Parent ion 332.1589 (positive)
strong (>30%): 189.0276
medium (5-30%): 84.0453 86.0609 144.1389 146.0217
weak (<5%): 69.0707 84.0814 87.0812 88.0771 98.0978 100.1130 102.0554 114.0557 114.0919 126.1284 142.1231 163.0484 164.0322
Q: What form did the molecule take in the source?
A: [M+H]+
Q: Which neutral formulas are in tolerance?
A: C12H21F4N3O3 (-0.8 ppm), C15H20F3N3O2 (+2.6 ppm), C13H19F6N3 (+10.0 ppm); 45 CHNOPSFCl formulas within 10 ppm
Q: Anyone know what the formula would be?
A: C15H20F3N3O2
Q: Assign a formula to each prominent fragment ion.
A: 189.0276 C7H4F3N2O+; 146.0217 C6H3F3N+; 144.1389 C8H18NO+
Q: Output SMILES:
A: CC(C)C1CN(C(=O)Nc2cc(C(F)(F)F)ccn2)CCCO1
Q: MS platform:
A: Bruker timsTOF Pro 2
Q: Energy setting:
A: 40 eV
Q: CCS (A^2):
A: 177.1
